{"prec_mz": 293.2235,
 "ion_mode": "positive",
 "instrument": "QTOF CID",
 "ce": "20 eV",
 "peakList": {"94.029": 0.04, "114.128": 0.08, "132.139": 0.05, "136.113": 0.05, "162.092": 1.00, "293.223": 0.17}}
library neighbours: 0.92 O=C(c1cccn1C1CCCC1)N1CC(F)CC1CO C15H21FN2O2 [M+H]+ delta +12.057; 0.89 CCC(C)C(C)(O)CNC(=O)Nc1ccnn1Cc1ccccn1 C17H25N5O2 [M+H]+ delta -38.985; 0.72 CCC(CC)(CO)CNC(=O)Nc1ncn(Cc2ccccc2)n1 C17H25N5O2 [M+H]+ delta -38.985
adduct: [M+H]+
formula: C17H28N2O2
fragments: 162.092 C10H12NO+; 136.113 C9H14N+; 132.139 C7H18NO+; 114.128 C7H16N+; 94.029 C5H4NO+
smiles: CC(C)CC(CO)N(C)C(=O)c1cccn1C1CCCC1
